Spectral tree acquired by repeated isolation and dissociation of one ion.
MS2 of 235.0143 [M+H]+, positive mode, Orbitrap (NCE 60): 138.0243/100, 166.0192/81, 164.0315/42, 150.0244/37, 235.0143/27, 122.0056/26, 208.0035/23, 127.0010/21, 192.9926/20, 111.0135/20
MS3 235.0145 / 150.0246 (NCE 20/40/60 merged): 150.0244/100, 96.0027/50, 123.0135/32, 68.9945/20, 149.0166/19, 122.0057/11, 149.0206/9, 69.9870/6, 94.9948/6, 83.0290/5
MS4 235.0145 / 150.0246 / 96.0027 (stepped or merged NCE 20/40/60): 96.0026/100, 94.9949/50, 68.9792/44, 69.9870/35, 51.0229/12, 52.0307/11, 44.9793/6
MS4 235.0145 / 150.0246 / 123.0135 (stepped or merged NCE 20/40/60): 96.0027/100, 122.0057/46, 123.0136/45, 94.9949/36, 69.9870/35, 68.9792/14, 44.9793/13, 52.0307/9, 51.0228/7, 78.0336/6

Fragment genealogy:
C8H6F3N2OS+, minus CF3O gives C7H6N2S+, minus C2H2N2 gives C5H4S+
C8H6F3N2OS+, minus CF3O gives C7H6N2S+, minus CHN gives C6H5NS+
Formula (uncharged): C8H5F3N2OS
Which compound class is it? Organoheterocyclic compounds > Benzothiazoles
Structure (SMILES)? Nc1nc2ccc(OC(F)(F)F)cc2s1
What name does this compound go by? riluzole
